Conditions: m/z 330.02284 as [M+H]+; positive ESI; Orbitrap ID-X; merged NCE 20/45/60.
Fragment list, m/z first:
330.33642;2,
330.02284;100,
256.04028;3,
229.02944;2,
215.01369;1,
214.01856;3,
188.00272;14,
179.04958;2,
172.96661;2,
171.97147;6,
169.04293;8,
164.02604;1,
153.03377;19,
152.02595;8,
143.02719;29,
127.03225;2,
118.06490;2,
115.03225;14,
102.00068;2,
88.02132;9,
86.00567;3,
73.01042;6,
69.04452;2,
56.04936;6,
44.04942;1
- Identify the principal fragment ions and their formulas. 256.04028 C11H12Cl2N3+; 188.00272 C8H8Cl2N+; 171.97147 C7H4Cl2N+; 169.04293 C7H9N2OS+; 152.02595 C8H7ClN+; 143.02719 C5H7N2OS+; 115.03225 C4H7N2S+; 56.04936 C3H6N+
- Which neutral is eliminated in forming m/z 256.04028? C2H2OS
- Assigned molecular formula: C13H13Cl2N3OS
- Ring/double-bond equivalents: 8
- SMILES: O=C1CSC(N2CCN(c3ccc(Cl)c(Cl)c3)CC2)=N1
